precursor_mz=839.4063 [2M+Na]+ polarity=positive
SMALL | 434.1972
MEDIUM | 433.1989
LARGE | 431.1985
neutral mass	408.2083
formula	C21H32N2O4S
instrument	Bruker timsTOF Pro 2
collision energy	40 eV
ccs	285.6
